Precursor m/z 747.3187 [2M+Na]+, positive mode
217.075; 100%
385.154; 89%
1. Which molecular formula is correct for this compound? C19H23FN2O4
2. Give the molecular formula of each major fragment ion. 385.154 C19H23FN2NaO4+, 217.075 C10H11FN2NaO+
3. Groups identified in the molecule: carboxylic acid; amide; lactam; benzene ring; aryl fluoride
4. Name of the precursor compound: 1-({[2-fluoro-5-(2-oxopyrrolidin-1-yl)phenyl]carbamoyl}methyl)cyclohexane-1-carboxylic acid
5. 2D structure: O=C(CC1(C(=O)O)CCCCC1)Nc1cc(N2CCCC2=O)ccc1F
6. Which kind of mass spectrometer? Bruker timsTOF Pro 2
7. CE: 60 eV
8. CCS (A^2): 264.6
